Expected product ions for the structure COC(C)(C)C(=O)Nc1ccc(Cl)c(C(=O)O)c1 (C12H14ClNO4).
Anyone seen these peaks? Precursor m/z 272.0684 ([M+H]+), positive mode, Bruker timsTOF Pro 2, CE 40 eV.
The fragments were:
<mz>212.0481 132.0818 176.0715 168.0582 131.0732 194.0374 166.0427 158.0612 117.0585 162.0558 222.0324 130.0662 73.0658 160.0763 128.0269 115.0555 159.0686 167.0502</mz>
<intensity>1.00 0.14 0.14 0.12 0.12 0.08 0.08 0.08 0.07 0.06 0.06 0.05 0.04 0.04 0.03 0.03 0.02 0.02</intensity>
CCS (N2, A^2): 163.3
